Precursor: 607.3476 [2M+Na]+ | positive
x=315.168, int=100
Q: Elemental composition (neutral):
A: C16H24N2O3
Q: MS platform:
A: Bruker timsTOF Pro 2
Q: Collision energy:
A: 40 eV
Q: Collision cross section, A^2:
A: 241.7
